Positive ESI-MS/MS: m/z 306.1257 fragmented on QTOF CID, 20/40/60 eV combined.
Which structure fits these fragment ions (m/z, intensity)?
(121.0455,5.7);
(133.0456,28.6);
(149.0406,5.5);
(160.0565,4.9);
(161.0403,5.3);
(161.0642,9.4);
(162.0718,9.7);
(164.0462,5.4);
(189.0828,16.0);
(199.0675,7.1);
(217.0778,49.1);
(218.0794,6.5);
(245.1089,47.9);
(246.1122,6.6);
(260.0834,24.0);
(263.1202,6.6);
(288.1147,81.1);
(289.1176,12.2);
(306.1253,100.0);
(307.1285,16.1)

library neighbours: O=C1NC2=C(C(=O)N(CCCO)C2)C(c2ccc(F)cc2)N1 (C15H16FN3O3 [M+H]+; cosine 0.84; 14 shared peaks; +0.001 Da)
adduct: [M+H]+
candidate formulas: C7H18ClF2N7O2 (+1.9 ppm), C15H16FN3O3 (+2.8 ppm), C8H19N9S2 (-6.8 ppm); 42 CHNOPSFCl formulas within 10 ppm
formula: C15H16FN3O3
fragments: 288.1147 C15H15FN3O2+; 245.1089 C14H14FN2O+; 217.0778 C12H10FN2O+
groups: lactam, alcohol, urea, benzene ring, aryl fluoride
smiles: O=C1NC2=C(C(=O)N(CCCO)C2)C(c2cccc(F)c2)N1
